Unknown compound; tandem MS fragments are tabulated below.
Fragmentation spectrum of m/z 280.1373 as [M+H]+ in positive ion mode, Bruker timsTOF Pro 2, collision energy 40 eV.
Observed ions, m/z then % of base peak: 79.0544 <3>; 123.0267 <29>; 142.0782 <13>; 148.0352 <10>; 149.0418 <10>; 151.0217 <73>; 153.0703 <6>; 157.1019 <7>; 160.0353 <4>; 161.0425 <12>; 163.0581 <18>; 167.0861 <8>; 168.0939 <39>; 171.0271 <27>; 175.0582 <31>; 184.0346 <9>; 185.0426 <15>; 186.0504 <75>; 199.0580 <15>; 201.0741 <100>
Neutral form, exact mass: 279.1293
Precursor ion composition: C15H22NO2S+
Give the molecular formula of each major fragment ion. 201.0741 C13H13S+, 186.0504 C12H10S+, 175.0582 C11H11S+, 151.0217 C8H7OS+, 123.0267 C7H7S+
What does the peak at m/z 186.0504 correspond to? C12H10S+
Loss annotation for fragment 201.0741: C2H9NO2
Which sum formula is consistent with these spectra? C15H21NO2S
Number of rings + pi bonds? 6
Structural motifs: amide, alcohol, thioether, benzene ring
Annotation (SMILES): Cc1ccc(SC2CCCC2)c(C(=O)NCCO)c1
